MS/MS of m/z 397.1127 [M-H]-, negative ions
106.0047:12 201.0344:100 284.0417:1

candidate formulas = C20H19FN4O2S (-3.3 ppm), C11H22N6O8S (-5.0 ppm), C19H18N4O6 (-6.7 ppm), C20H28ClO2PS (-9.1 ppm); 181 CHNOPSFCl formulas within 10 ppm
formula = C20H19FN4O2S
groups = tertiary amine, nitrile, benzene ring, morpholine, thiophene, aryl fluoride
smiles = C1CN(C(CNc2oc(-c3ccc(F)cc3)nc2C#N)c2cccs2)CCO1
instrument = Bruker timsTOF Pro 2
collision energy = 40 eV
ccs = 198.5
